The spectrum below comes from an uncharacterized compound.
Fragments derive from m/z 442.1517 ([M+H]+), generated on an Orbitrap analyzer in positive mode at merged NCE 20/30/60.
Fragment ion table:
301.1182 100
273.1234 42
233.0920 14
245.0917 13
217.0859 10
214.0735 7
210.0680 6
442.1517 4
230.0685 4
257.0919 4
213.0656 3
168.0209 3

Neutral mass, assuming [M+H]+: 442.1517 - 1.0073 = 441.1444 Da.
109 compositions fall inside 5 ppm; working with C23H24ClN3O4 (-2.5 ppm; RDBE 13).
Annotated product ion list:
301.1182 C16H17N2O4+, loss of C7H8ClN
273.1234 C15H17N2O3+, loss of C8H8ClNO
257.0919 C14H13N2O3+, loss of C9H12ClNO
245.0917 C13H13N2O3+, loss of C10H12ClNO
233.0920 C12H13N2O3+, loss of C11H12ClNO
213.0656 C12H9N2O2+, loss of C11H16ClNO2
210.0680 C11H13ClNO+, loss of C12H12N2O3
In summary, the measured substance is COc1ccc(-c2ccc(=O)n(CCCC(=O)Nc3cccc(Cl)c3C)n2)cc1OC, of composition C23H24ClN3O4.
